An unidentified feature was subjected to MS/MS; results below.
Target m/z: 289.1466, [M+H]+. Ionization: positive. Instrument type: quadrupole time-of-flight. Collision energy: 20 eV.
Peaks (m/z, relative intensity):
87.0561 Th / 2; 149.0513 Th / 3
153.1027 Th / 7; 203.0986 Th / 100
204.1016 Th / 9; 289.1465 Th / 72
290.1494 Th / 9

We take [M+H]+, so the intact neutral weighs 289.1466 - 1.0073 = 288.1393 Da.
Entry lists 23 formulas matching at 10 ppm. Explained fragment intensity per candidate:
C15H17FN4O +2.4 ppm, 91%
C8H14F2N10 +7.7 ppm, 79%
C10H20N6O2S +8.6 ppm, 8%
Most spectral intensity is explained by C15H17FN4O; it sits at +2.4 ppm with RDBE 9.
Main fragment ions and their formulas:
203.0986 C12H12FN2+, loss of C3H6N2O
153.1027 C8H13N2O+, loss of C7H5FN2
149.0513 C8H6FN2+, loss of C7H12N2O
Fragment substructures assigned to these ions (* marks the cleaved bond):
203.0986 *C1CCN(c2ccc(C#N)cc2F)CC1
153.1027 *CCC(CC*)N1CCNC1=O
Assigned: 3-fluoro-4-[4-(2-oxoimidazolidin-1-yl)piperidin-1-yl]benzonitrile / C15H17FN4O / N#Cc1ccc(N2CCC(N3CCNC3=O)CC2)c(F)c1
